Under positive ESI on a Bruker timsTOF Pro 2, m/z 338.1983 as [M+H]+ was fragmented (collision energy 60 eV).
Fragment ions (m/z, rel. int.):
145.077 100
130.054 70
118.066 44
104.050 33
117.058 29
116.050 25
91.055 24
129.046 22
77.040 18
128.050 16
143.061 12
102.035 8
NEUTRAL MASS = 337.1903
PRECURSOR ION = C19H24N5O+
FRAGMENTS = 145.077 C9H9N2+; 130.054 C8H6N2+; 129.046 C8H5N2+; 118.066 C8H8N+; 117.058 C8H7N+; 116.050 C8H6N+; 104.050 C7H6N+; 77.040 C6H5+
DIAGNOSTIC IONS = 77.040 = phenyl
FORMULA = C19H23N5O
RDBE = 11
GROUPS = amide; aniline nitrogen; nitrile; benzene ring; piperidine; imidazole
NAME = 3-(dimethylamino)-5-{4-[(1H-imidazol-2-yl)methyl]piperidine-1-carbonyl}benzonitrile
SMILES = c1cnc(CC2CCN(C(=O)c3cc(C#N)cc(N(C)C)c3)CC2)[nH]1
